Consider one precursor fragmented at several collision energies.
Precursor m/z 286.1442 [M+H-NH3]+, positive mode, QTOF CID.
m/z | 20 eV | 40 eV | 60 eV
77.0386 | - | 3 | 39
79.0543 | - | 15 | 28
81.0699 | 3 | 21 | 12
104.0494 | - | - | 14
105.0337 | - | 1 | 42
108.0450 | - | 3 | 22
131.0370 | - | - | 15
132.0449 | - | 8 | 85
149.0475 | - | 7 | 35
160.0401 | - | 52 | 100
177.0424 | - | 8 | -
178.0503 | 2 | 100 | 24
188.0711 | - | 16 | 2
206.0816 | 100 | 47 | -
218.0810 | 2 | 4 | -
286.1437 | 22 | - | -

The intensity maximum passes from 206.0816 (C11H12NO3+) at low energy to 160.0401 (C9H6NO2+) at high energy.
Question: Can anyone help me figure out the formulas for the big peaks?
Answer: 206.0816 C11H12NO3+, 188.0711 C11H10NO2+, 178.0503 C9H8NO3+, 160.0401 C9H6NO2+, 149.0475 C8H7NO2+, 132.0449 C8H6NO+, 131.0370 C8H5NO+, 108.0450 C6H6NO+
Question: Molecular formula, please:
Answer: C17H22N2O3
Question: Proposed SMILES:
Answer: CCOc1ccc(NC(=O)C2CC23CCCC3)c(C(N)=O)c1
